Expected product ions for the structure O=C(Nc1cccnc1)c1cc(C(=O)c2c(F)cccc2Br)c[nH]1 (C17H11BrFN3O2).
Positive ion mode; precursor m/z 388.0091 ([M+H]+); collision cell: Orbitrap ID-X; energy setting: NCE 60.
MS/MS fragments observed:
major, over 30%: [95.0600]
moderate, 5 to 30%: [121.0393, 200.9345]
minor, up to 5%: [68.0491]
